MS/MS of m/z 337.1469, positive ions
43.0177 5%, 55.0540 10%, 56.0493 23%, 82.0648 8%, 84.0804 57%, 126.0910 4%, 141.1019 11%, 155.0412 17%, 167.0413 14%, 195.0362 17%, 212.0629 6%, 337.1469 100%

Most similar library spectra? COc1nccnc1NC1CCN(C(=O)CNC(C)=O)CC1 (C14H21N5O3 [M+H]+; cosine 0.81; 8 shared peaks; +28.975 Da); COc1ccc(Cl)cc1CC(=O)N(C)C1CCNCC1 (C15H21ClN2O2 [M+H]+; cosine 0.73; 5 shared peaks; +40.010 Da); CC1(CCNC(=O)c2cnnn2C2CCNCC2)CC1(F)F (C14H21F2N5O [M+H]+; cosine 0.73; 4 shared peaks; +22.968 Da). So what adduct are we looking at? [M+H]+. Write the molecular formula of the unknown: C16H18F2N4O2. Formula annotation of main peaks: 195.0362 C9H5F2N2O+, 167.0413 C8H5F2N2+, 155.0412 C7H5F2N2+, 141.1019 C7H13N2O+, 84.0804 C5H10N+, 82.0648 C5H8N+, 56.0493 C3H6N+, 55.0540 C4H7+. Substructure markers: 84.0804 = tetrahydropyridinium (piperidine type). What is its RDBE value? 9. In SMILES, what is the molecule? CC(=O)N1CCC(NC(=O)Cn2cnc3cc(F)c(F)cc32)CC1. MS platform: Orbitrap ID-X. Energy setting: merged NCE 15/20/60.
